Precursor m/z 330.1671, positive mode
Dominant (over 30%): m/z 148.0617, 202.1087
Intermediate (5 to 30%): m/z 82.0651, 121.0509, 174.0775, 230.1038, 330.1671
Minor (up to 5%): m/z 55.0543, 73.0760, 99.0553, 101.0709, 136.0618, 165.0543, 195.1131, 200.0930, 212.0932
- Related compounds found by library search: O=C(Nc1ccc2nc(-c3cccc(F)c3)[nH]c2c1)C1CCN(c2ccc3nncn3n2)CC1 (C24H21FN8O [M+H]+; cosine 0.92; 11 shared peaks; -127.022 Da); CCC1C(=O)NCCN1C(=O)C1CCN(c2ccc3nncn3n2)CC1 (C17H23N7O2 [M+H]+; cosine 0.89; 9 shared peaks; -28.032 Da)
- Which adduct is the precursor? [M+H]+
- Formula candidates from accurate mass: C11H24FN3O7 (0.0 ppm), C15H19N7O2 (-0.6 ppm), C17H22F3NO2 (-1.3 ppm), C12H28FN3O2S2 (-2.7 ppm), C14H23F4NO3 (-4.8 ppm); 19 CHNOPSFCl formulas within 5 ppm
- Which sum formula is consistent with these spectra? C15H19N7O2
- Canonical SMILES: O=C1CN(C(=O)C2CCN(c3ccc4nncn4n3)CC2)CCN1
- Instrument: Orbitrap ID-X
- Energy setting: NCE 45
